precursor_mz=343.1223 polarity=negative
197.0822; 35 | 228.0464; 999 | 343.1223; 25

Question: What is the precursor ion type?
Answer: [M-H]-
Question: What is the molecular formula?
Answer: C17H20N4O2S
Question: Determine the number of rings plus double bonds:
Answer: 10
Question: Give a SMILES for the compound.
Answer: CCOC(=O)C(CC)Sc1nnc(-c2c[nH]c3ccccc23)n1C
Question: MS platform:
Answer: Orbitrap ID-X
Question: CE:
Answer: NCE 20
